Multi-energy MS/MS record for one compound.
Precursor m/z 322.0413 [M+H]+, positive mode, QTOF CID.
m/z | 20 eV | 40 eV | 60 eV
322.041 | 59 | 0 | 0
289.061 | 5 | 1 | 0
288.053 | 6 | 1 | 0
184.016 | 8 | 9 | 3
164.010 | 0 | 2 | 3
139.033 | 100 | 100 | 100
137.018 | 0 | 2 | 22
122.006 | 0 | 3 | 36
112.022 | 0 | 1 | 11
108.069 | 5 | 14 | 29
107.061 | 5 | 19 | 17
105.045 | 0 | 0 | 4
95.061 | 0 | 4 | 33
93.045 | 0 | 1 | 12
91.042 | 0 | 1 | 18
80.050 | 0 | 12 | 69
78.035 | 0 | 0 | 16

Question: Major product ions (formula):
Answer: 139.033 C6H7N2S+; 137.018 C6H5N2S+; 122.006 C6H4NS+; 107.061 C6H7N2+; 95.061 C5H7N2+; 93.045 C5H5N2+; 80.050 C5H6N+; 78.035 C5H4N+
Question: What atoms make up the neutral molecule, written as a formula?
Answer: C10H10F3N5S2
Question: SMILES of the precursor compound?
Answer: Nc1cccc(CSc2nnc(NCC(F)(F)F)s2)n1
